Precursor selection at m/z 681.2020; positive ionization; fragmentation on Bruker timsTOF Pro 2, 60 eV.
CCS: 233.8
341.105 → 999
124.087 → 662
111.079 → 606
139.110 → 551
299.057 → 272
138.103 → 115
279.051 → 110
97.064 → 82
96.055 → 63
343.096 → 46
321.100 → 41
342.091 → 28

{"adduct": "[2M+H]+", "neutral_mass": "340.0970", "formula": "C15H15F3N4S", "precursor_ion": "C30H31F6N8S2+", "fragments": "341.105 C15H16F3N4S+; 299.057 C12H10F3N4S+; 279.051 C12H9F2N4S+; 138.103 C7H12N3+; 124.087 C6H10N3+; 97.064 C4H7N3+; 96.055 C4H6N3+", "smiles": "c1cc(C#N)c(C(F)(F)F)cc1SCc1nnc(C)n1CCC", "name": "4-{[(5-methyl-4-propyl-4H-1,2,4-triazol-3-yl)methyl]sulfanyl}-2-(trifluoromethyl)benzonitrile"}
